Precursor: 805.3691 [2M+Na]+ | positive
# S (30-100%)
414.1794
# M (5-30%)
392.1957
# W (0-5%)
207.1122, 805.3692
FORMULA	C23H25N3O3
SMILES	CCc1cccc2c(CC(=O)NC3CCN(c4ccccc4OC)C3=O)c[nH]c12
INSTRUMENT	Bruker timsTOF Pro 2
COLLISION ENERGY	20/40/60 eV combined
CCS	278.2
